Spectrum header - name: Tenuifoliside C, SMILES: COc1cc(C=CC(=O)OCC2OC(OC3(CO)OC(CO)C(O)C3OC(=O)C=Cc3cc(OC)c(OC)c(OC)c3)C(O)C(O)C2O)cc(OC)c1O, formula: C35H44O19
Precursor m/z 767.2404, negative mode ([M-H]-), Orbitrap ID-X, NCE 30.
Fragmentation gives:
205.0494:86[C11H9O4-] 223.0600:100[C11H11O5-] 237.0760:27[C12H13O5-] 265.0704:23[C13H13O6-]
